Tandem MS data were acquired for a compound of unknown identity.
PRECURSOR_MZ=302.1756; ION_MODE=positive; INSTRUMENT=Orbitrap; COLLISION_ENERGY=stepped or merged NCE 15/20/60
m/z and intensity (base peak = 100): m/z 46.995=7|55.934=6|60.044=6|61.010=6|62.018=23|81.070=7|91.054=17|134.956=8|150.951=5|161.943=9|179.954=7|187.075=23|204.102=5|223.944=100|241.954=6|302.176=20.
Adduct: [M+H-2H2O]+. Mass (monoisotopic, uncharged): 337.1889. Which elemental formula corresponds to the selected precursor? C18H24NO3+. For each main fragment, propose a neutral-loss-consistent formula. 204.102 C12H14NO2+; 187.075 C12H11O2+; 91.054 C7H7+; 81.070 C6H9+; 60.044 C2H6NO+. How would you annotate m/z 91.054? C7H7+. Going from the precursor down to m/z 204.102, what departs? C6H10O. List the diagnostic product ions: 91.054 = benzyl/tropylium. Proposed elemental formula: C18H27NO5. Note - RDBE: 6. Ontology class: Benzene and substituted derivatives. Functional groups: amide, ketone, alcohol, benzene ring. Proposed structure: CC(C)(O)CC(CO)NC(=O)CC(O)CC(=O)Cc1ccccc1.
